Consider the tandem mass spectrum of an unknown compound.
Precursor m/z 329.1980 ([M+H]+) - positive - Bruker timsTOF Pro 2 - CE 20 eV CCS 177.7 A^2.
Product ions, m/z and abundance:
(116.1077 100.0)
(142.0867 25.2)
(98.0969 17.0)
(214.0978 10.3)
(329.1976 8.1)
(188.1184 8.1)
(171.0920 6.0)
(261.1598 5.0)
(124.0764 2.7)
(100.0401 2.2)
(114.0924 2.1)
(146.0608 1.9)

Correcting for [M+H]+, the parent compound comes out at 329.1980 - 1.0073 = 328.1907 Da.
30 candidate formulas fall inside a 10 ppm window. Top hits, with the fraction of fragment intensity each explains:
C9H26FN8O2P +2.1 ppm, 100%
C18H24N4O2 +2.4 ppm, 100%
C16H29N2O3P -2.6 ppm, 93%
C17H29ClN2O2 -3.1 ppm, 93%
C11H21FN10O +7.1 ppm, 95%
Coverage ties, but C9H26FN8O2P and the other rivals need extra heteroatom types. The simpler C18H24N4O2 is right (+2.4 ppm; RDBE 9).
What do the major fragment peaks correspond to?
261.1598 C15H21N2O2+, loss of C3H4N2
214.0978 C12H12N3O+, loss of C6H13NO
188.1184 C11H14N3+, loss of C7H11NO2
171.0920 C11H11N2+, loss of C7H14N2O2
142.0867 C7H12NO2+, loss of C11H13N3
116.1077 C6H14NO+, loss of C12H11N3O
98.0969 C6H12N+, loss of C12H13N3O2
Everything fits CC1CC(O)CCN1C(=O)NCc1cccc(Cn2cccn2)c1, a C18H24N4O2 molecule.
